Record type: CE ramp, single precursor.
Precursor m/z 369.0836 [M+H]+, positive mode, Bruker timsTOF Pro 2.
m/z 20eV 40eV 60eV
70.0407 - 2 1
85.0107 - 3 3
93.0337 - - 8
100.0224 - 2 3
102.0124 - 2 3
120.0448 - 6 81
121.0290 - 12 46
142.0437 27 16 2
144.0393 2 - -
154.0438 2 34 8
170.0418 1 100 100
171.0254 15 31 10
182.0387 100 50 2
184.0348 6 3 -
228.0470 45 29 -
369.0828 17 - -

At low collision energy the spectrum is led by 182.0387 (C7H8N3OS+); at high energy, 170.0418 (C8H6F2NO+) takes over.
FRAGMENTS: 228.0470 C10H8F2NO3+; 182.0387 C7H8N3OS+; 171.0254 C8H5F2O2+; 170.0418 C8H6F2NO+; 154.0438 C6H8N3S+; 142.0437 C5H8N3S+; 121.0290 C7H5O2+; 120.0448 C7H6NO+
FORMULA: C15H14F2N4O3S
SMILES: FC(F)Oc1ccc(C(=O)NC(=O)CSc2nncn2C2CC2)cc1
